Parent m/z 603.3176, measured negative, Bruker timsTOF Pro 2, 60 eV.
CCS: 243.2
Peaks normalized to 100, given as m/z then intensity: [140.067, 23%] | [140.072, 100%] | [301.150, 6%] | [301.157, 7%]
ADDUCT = [2M-H]-
FORMULA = C17H22N2O3
PRECURSOR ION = C34H43N4O6-
SMILES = O=C(O)C1CCCN(CC(=O)N2CCCc3ccccc32)C1
